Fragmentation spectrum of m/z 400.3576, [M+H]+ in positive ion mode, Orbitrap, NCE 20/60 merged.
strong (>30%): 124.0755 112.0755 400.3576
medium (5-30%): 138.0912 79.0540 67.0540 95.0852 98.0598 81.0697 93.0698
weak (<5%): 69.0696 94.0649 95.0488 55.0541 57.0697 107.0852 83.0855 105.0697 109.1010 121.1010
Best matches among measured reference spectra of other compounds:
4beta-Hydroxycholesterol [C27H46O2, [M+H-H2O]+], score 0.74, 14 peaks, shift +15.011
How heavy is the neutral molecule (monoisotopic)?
399.3501
Molecular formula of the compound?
C27H45NO
Q: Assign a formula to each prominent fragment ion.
138.0912 C8H12NO+, 124.0755 C7H10NO+, 112.0755 C6H10NO+, 98.0598 C5H8NO+, 95.0852 C7H11+, 81.0697 C6H9+, 79.0540 C6H7+, 67.0540 C5H7+
Which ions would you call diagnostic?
69.0696 = prenyl cation
Which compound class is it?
Lipids and lipid-like molecules > Steroids and steroid derivatives
Substance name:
Olesoxime
Output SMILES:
CC(C)CCCC(C)C1CCC2C3CCC4=CC(=NO)CCC4(C)C3CCC12C
